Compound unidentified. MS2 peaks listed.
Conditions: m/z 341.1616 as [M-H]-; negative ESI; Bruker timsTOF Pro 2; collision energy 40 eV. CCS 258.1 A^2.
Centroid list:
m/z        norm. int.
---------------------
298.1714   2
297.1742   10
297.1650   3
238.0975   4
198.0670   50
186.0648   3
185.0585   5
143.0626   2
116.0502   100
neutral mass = 342.1692
precursor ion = C18H21N4O3-
fragments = 297.1742 C17H21N4O-, 198.0670 C11H8N3O-
neutral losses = CO2 (carbon dioxide) to 297.1742
formula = C18H22N4O3
rdbe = 10
groups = carboxylic acid, amide, tertiary amine, benzene ring, pyrazole
smiles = CN(C)C(CNC(=O)c1cc(C(=O)O)n(-c2ccccc2)n1)C1CC1
